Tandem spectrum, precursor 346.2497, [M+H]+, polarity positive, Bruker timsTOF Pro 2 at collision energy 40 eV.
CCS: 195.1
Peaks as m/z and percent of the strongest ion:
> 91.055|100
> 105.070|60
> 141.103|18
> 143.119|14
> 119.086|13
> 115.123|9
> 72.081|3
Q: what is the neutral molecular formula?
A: C20H31N3O2
Q: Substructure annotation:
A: lactam, urea, benzene ring
Q: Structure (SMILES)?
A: CCC(CC)C(NC(=O)N1CCCN(CC)C(=O)C1)c1ccccc1
Q: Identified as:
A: 4-ethyl-N-(2-ethyl-1-phenylbutyl)-3-oxo-1,4-diazepane-1-carboxamide
